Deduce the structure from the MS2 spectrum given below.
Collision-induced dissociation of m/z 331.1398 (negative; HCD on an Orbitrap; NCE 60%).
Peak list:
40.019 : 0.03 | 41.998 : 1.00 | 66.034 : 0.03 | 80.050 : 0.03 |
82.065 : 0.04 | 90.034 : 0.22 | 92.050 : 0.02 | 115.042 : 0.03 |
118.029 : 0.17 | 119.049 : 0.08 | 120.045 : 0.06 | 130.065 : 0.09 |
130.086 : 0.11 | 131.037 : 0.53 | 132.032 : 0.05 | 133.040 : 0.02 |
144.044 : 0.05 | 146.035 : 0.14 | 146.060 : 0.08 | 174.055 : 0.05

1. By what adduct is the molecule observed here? [M-H]-
2. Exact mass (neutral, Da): 332.1485
3. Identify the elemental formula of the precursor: C16H19N4O4-
4. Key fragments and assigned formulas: 146.035 C7H4N3O-; 130.086 C6H12NO2-; 41.998 CNO-
5. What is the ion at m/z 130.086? C6H12NO2-
6. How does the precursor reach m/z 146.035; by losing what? C9H15NO3
7. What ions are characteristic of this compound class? 41.998 = cyanate
8. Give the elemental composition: C16H20N4O4
9. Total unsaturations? 9
10. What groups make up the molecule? carboxylic acid; amide; benzene ring
11. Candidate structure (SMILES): OC(=O)C(NC(=O)C(C)n1nnc2ccccc2c1=O)C(C)CC
12. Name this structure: EiM07-17605
